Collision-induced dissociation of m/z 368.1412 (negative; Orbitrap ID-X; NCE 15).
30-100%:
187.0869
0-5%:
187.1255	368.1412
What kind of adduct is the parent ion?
[M-H]-
What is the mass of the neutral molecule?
369.1489
Candidate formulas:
C20H20FN3O3 (-1.1 ppm), C12H22ClF2N7O2 (-1.8 ppm), C22H24ClNO2 (-2.9 ppm), C13H25F2N5OS2 (+4.4 ppm), C9H23ClF3N7O3 (-4.9 ppm); 41 CHNOPSFCl formulas within 5 ppm
Give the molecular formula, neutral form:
C20H20FN3O3
Proposed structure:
N(Cc1cc(F)cc(OC)c1)C(=O)N1CCC2(C1)C(=O)Nc1ccccc12
